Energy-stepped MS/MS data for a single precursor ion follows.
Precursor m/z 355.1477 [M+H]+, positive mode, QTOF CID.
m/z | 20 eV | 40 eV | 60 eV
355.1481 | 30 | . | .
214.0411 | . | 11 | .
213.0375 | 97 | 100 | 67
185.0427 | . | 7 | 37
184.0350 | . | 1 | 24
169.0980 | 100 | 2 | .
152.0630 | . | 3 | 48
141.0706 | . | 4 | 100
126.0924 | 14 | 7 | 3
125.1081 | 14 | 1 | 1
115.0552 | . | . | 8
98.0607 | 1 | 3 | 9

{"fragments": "213.0375 C13H9OS+, 185.0427 C12H9S+, 184.0350 C12H8S+, 169.0980 C8H13N2O2+, 126.0924 C7H12NO+, 125.1081 C7H13N2+", "formula": "C20H22N2O2S", "smiles": "O=C(NCCCN1CCCC1=O)c1cc2c(s1)-c1ccccc1CC2"}
